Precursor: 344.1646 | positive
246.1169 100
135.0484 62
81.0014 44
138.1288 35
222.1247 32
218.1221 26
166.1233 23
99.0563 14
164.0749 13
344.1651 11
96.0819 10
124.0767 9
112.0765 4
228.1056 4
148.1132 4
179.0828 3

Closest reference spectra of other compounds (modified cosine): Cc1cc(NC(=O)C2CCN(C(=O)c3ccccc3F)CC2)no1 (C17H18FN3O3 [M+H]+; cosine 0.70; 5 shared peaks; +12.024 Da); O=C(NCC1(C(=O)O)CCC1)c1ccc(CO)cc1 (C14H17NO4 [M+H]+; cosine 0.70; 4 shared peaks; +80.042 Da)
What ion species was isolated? [M+H]+
Molecular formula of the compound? C15H25N3O4S
What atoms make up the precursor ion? C15H26N3O4S+
Annotated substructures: amide, sulfone, tertiary amine, piperidine
Putative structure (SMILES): Cc1cc(NC(=O)C2CCN(CC(C)CS(C)(=O)=O)CC2)no1
MS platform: Bruker timsTOF Pro 2
Energy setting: 40 eV
Collision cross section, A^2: 182.4
